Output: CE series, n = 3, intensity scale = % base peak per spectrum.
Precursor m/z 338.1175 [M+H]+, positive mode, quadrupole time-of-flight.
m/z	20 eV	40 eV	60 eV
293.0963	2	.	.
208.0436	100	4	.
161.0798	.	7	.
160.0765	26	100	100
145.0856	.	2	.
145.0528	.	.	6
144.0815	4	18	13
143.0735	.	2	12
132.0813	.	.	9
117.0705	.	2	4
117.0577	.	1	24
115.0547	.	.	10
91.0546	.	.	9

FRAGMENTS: 208.0436 C10H10NO2S+; 144.0815 C10H10N+; 143.0735 C10H9N+
FORMULA: C15H19N3O4S
SMILES: O1CCN(S(=O)(=O)c2c(C)n(C)c3ccccc23)C(C(N)=O)C1
